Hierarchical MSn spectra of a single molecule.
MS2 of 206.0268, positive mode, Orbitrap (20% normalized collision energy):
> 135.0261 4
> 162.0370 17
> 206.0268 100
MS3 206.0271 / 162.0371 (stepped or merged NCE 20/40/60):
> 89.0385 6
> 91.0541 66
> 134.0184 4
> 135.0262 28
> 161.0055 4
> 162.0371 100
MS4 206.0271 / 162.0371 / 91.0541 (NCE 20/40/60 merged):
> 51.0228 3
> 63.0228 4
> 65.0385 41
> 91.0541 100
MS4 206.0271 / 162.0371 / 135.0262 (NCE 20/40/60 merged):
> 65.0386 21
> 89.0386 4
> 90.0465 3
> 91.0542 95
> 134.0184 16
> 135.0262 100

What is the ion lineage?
C10H8NO2S+, minus CO2 gives C9H8NS+, minus CHN gives C8H7S+
1. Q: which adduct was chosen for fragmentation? [M+H]+
2. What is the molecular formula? C10H7NO2S
3. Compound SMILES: O=C(O)c1ccc(-c2cscn2)cc1
